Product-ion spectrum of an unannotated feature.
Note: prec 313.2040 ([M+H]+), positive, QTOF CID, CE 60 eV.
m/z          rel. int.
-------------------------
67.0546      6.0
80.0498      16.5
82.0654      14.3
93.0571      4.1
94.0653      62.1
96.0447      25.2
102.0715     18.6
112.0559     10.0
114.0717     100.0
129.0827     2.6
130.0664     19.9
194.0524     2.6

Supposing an [M+H]+ ion, M works out to 313.2040 - 1.0073 = 312.1967 Da.
Of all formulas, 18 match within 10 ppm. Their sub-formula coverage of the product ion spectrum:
C15H25FN4O2 +1.8 ppm, 99%
C18H24N4O +5.5 ppm, 53%
C8H22F2N10O +6.8 ppm, 59%
Highest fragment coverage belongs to C15H25FN4O2, which deviates by +1.8 ppm and has RDBE 5.
Fragment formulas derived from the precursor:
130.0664 C6H9FNO+, loss of C9H17N3O
114.0717 C6H9FN+, loss of C9H17N3O2
102.0715 C5H9FN+, loss of C10H17N3O2
96.0447 C5H6NO+, loss of C10H20FN3O
94.0653 C6H8N+, loss of C9H18FN3O2
What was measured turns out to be CCc1noc(C)c1CN(C)CC1CC(F)CN1CC(N)=O, i.e. C15H25FN4O2.
